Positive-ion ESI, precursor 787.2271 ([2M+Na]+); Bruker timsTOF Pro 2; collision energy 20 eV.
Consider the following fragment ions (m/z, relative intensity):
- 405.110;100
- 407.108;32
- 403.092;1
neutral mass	382.1197
formula	C20H19ClN4O2
